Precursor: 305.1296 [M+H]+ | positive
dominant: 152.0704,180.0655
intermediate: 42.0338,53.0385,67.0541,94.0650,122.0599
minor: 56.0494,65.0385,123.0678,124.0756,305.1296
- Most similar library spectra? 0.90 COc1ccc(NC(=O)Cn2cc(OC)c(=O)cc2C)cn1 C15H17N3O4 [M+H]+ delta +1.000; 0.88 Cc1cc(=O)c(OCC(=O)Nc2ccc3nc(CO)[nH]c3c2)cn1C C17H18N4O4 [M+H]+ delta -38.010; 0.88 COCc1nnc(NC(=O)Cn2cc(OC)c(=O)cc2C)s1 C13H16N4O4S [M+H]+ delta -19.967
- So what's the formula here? C16H17FN2O3
- Identify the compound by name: 2-((1,2-dimethyl-4-oxo-1,4-dihydropyridin-3-yl)oxy)-N-(2-fluorobenzyl)acetamide
- Canonical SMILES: Cc1c(OCC(=O)NCc2ccccc2F)c(=O)ccn1C
- Instrument: Orbitrap ID-X, MSn scans merged into one pseudo-MS2
- CE: merged NCE 15/20/40/60
